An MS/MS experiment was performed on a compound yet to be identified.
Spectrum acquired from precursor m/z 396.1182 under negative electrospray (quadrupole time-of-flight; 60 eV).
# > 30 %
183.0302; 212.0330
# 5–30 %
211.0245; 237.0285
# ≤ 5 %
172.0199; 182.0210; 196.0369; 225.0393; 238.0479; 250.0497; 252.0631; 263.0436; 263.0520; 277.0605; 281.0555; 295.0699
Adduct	[M-H]-
Precursor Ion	C18H17F3N3O4-
Fragments	237.0285 C11H4F3N2O-; 212.0330 C10H5F3NO-; 183.0302 C9H4F3N-
Formula	C18H18F3N3O4
Rdbe	10
Name	methyl (2S)-2-methyl-4-[2-oxo-7-(trifluoromethyl)-1,2-dihydroquinoline-3-carbonyl]piperazine-1-carboxylate
Smiles	COC(=O)N1CCN(C(=O)c2cc3ccc(C(F)(F)F)cc3[nH]c2=O)CC1C
